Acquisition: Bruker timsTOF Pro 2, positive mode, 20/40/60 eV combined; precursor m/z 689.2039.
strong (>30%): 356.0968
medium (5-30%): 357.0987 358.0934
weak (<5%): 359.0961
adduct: [2M+Na]+
formula: C14H23NO4S2
fragments: 356.0968 C14H23NNaO4S2+
groups: amide, sulfone, methoxy, thiophene
name: N-[2,2-dimethyl-1-(thiophen-2-yl)propyl]-2-(2-methoxyethanesulfonyl)acetamide
smiles: COCCS(=O)(=O)CC(=O)NC(c1cccs1)C(C)(C)C
